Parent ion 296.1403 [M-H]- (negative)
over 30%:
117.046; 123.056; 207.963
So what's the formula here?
C17H19N3O2
Annotate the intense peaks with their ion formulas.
123.056 C6H7N2O-; 117.046 C7H5N2-
Ring/double-bond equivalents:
10
Detected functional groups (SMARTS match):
amide; benzene ring
SMILES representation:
c1c(C(N)=O)cc(C(=O)NCC2CC2c2ccccc2)n1C
MS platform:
Orbitrap ID-X
Collision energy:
NCE 30
